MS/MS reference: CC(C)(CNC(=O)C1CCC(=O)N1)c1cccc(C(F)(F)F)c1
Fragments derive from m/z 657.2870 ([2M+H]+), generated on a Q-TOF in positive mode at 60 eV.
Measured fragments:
+++ [above 30% of base peak]: 289.135. ++ [5-30%]: 178.104 84.044 229.113 218.062 241.134 261.141 269.129 72.081 164.051. + [below 5%]: 158.096 136.057 213.138 201.088.
CCS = 241.4
